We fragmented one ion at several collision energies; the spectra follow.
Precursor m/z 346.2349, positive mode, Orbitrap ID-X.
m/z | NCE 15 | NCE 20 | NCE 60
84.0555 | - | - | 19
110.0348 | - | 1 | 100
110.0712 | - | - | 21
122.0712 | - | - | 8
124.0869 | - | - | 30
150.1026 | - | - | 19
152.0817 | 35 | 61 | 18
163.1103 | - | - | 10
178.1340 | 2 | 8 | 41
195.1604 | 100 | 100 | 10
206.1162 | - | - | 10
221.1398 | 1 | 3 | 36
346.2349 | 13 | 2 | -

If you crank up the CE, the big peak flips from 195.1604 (C10H19N4+) to 110.0348 (C4H4N3O+).
{"adduct": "[M+H]+", "fragments": "221.1398 C11H17N4O+, 195.1604 C10H19N4+, 178.1340 C10H16N3+, 163.1103 C9H13N3+, 152.0817 C7H10N3O+, 150.1026 C8H12N3+, 124.0869 C6H10N3+, 110.0712 C5H8N3+", "formula": "C17H27N7O", "smiles": "CCCn1nccc1NC(=O)NC1CCCN(c2cc(C)nn2C)C1"}
